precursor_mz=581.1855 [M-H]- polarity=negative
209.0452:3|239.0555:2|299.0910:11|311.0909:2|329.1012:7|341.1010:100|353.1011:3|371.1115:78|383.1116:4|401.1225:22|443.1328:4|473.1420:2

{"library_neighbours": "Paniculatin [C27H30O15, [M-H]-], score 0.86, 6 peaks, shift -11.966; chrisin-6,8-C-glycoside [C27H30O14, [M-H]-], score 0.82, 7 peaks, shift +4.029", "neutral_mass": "582.1949", "candidate_formulas": "C25H33F3O12 (+0.6 ppm), C27H34O14 (-3.6 ppm), C34H34Cl2F2O2 (+4.1 ppm); 353 CHNOPSFCl formulas within 5 ppm", "formula": "C27H34O14", "precursor_ion": "C27H33O14-", "fragments": "401.1225 C21H21O8-, 371.1115 C20H19O7-, 341.1010 C19H17O6-, 329.1012 C18H17O6-, 299.0910 C17H15O5-", "neutral_losses": "C6H12O6 (a hexose) to 401.1225", "class": "Linear 1,3-diarylpropanoids / Chalcones and dihydrochalcones", "groups": "ketone, phenol, alcohol, benzene ring", "smiles": "O=C(CCc1ccccc1)c1c(O)c(C2OC(CO)C(O)C(O)C2O)c(O)c(C2OC(CO)C(O)C(O)C2O)c1O", "instrument": "Orbitrap ID-X", "collision_energy": "30% (normalized)"}
